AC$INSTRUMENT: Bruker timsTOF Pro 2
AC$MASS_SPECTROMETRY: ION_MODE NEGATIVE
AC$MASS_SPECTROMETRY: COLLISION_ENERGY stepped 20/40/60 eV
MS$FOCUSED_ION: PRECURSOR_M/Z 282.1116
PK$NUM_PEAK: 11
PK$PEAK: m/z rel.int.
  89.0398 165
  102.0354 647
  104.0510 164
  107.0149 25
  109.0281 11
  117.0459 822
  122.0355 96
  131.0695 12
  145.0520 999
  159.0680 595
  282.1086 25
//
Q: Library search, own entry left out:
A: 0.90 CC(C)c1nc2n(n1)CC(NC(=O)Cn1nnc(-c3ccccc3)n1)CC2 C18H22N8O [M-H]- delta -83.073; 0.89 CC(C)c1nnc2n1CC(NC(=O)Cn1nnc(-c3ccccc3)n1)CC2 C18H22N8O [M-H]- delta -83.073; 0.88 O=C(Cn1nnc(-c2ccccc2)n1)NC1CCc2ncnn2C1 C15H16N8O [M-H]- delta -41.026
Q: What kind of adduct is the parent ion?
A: [M-H]-
Q: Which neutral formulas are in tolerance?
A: C15H16F3NO (+1.7 ppm), C13H13N7O (+2.5 ppm), C11H18N5O2P (-3.3 ppm), C10H23ClN3O2P (-9.8 ppm); 27 CHNOPSFCl formulas within 10 ppm
Q: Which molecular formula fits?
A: C13H13N7O
Q: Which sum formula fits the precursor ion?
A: C13H12N7O-
Q: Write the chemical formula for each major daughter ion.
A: 159.0680 C8H7N4-; 145.0520 C7H5N4-; 122.0355 C5H4N3O-
Q: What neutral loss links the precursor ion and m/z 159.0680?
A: C5H5N3O
Q: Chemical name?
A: N-(1-methyl-1H-pyrazol-4-yl)-2-(5-phenyl-2H-1,2,3,4-tetrazol-2-yl)acetamide
Q: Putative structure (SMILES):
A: Cn1cc(NC(=O)Cn2nnc(-c3ccccc3)n2)cn1
